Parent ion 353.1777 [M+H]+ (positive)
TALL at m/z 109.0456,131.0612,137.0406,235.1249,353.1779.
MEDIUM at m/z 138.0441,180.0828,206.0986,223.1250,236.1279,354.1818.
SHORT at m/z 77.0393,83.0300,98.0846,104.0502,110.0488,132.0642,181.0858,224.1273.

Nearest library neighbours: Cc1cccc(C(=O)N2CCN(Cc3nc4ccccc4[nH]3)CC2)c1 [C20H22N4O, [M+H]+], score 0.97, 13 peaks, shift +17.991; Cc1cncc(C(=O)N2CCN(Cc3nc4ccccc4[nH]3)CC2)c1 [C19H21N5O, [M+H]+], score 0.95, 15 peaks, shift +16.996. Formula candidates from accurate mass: C12H23ClF2N8 (+0.6 ppm), C20H21FN4O (+1.4 ppm), C17H25FN4OS (-8.2 ppm); 52 CHNOPSFCl formulas within 10 ppm. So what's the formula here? C20H21FN4O. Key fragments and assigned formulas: 235.1249 C13H16FN2O+; 137.0406 C8H6FO+; 109.0456 C7H6F+. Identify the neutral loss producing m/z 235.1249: C7H6N2. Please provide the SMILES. Cc1cc(F)cc(C(=O)N2CCN(Cc3nc4ccccc4[nH]3)CC2)c1. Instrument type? Bruker timsTOF Pro 2. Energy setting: 20/40/60 eV combined. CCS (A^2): 185.3.
